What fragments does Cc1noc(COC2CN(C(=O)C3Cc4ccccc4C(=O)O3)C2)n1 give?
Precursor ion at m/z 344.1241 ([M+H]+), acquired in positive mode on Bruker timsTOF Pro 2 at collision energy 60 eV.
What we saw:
DOMINANT, over 30%: 91.0546 119.0497 | INTERMEDIATE, 5 to 30%: 67.0422 77.0400 95.0616 97.0406 103.0539 105.0346 128.0510 131.0497 133.0291 147.0443
CCS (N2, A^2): 172.4
